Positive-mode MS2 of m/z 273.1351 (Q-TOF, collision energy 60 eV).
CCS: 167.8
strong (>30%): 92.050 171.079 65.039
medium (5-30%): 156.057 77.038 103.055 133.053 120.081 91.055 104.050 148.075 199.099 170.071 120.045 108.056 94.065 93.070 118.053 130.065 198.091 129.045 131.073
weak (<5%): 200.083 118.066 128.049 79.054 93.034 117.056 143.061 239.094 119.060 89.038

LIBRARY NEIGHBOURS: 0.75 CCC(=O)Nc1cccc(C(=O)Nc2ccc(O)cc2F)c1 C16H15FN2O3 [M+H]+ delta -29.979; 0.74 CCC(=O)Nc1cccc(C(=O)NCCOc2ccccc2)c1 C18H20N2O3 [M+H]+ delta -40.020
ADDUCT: [M+H]+
FORMULA: C14H16N4O2
DIAGNOSTIC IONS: 77.038 = phenyl
SMILES: CCC(=O)Nc1cccc(C(=O)Nc2ccn(C)n2)c1
